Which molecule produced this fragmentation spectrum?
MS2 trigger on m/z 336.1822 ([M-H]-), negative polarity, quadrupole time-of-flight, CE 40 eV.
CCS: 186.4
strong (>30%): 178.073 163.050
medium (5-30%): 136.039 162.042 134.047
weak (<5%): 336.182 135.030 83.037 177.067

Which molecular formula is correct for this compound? C19H23N5O
Q: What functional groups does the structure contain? methoxy, benzene ring, pyrimidine
Structure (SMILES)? COCc1cc(NC2c3ccccc3CCCC2C)n2ncnc2n1
